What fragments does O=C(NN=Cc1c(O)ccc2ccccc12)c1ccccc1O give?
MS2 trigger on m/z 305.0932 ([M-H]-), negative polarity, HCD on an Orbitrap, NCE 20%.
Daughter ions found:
{41.998 2 CNO- | 136.040 69 C7H6NO2- | 157.066 4 | 167.061 5 C11H7N2- | 168.045 14 C11H6NO- | 185.072 8 C11H9N2O- | 305.092 100 C18H13N2O3-}
